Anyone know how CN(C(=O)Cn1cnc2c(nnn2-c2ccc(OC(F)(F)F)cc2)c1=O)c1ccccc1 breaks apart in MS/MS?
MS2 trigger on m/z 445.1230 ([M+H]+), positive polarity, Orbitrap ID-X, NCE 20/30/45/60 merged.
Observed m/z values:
# peak_mz;rel. int.
227.043;55
252.038;23
253.022;19
254.053;31
282.049;26
328.065;24
338.049;62
445.123;100
